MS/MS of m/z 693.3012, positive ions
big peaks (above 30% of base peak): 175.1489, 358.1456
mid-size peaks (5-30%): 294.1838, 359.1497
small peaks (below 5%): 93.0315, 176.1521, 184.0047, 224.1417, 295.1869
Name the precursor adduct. [2M+Na]+. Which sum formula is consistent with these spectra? C18H25NO3S. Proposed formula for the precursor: C36H50N2NaO6S2+. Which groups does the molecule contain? sulfone; benzene ring. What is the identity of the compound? 3-{[(4-tert-butyl-2,6-dimethylphenyl)methanesulfonyl]methyl}-5-methyl-1,2-oxazole. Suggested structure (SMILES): Cc1cc(CS(=O)(=O)Cc2c(C)cc(C(C)(C)C)cc2C)no1. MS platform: Bruker timsTOF Pro 2. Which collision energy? 40 eV. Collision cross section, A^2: 262.1.
